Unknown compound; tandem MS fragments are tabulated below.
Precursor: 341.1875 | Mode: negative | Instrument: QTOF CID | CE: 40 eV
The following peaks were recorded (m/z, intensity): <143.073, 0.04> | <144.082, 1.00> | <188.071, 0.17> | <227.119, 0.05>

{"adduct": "[M-H]-", "formula": "C20H26N2O3", "groups": "amide, benzene ring, indole, morpholine", "smiles": "Cc1ccc2[nH]c(C(=O)N3CC(C)OC4(CCOCC4)C3)cc2c1C"}
